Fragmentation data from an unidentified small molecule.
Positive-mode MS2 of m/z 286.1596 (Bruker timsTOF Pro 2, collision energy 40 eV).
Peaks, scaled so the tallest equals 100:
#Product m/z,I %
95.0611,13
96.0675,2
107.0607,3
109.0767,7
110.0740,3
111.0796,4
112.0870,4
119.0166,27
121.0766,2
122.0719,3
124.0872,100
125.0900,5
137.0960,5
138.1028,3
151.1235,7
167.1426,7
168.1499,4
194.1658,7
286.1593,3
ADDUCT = [M+H]+
FORMULA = C13H23N3O2S
SMILES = Cc1nn(C2CCS(=O)(=O)C2)c(C)c1NCC(C)C
NAME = 3-{3,5-dimethyl-4-[(2-methylpropyl)amino]-1H-pyrazol-1-yl}-1lambda6-thiolane-1,1-dione
